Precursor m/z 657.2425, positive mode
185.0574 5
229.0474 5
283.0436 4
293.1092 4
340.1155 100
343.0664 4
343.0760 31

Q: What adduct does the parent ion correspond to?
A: [2M+Na]+
Q: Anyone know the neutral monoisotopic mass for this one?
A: 317.1263
Q: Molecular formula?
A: C17H19NO5
Q: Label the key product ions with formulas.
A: 340.1155 C17H19NNaO5+, 185.0574 C10H10NaO2+
Q: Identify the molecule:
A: 1-[2-(6-methoxy-1-benzofuran-3-yl)acetyl]piperidine-2-carboxylic acid
Q: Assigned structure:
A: COc1ccc2c(CC(=O)N3CCCCC3C(=O)O)coc2c1
Q: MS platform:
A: Bruker timsTOF Pro 2
Q: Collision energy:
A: 40 eV
Q: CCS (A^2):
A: 286.6
